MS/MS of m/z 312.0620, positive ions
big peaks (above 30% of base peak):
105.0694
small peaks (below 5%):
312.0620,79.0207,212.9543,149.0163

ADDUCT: [M+H]+
FORMULA: C16H13N3S2
RDBE: 12
GROUPS: thioether, benzene ring, thiazole
SMILES: Cc1cccc(CSc2nnc3sc4ccccc4n23)c1
INSTRUMENT: Orbitrap ID-X
COLLISION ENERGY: NCE 30%
